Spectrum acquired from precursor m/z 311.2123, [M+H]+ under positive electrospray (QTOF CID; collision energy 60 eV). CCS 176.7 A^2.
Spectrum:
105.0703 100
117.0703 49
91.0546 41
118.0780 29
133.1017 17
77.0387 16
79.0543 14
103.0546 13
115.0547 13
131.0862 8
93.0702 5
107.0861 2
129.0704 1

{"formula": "C20H26N2O", "smiles": "CC(C)c1ccc(CN(C)C(=O)NCCc2ccccc2)cc1"}
